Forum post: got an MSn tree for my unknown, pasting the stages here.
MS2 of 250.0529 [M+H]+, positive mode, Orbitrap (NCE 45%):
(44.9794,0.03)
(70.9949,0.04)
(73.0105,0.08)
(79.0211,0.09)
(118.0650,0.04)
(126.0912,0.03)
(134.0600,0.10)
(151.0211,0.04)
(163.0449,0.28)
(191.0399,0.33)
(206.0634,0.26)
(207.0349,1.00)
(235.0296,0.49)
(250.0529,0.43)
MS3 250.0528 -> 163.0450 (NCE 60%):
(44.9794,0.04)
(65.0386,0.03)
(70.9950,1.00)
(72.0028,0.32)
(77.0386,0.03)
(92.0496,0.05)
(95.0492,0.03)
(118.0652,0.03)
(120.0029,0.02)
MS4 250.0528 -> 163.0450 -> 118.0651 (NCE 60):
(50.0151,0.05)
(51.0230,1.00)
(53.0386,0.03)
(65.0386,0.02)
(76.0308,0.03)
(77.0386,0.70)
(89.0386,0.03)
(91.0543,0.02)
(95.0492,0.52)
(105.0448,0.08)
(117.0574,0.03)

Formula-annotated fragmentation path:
C12H12NO3S+ -(C3H3O3)-> C9H9NS+ -(CHS)-> C8H8N+
Formula: C12H11NO3S
Report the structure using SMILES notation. COc1ccc(-c2nc(C)c(C(=O)O)s2)cc1
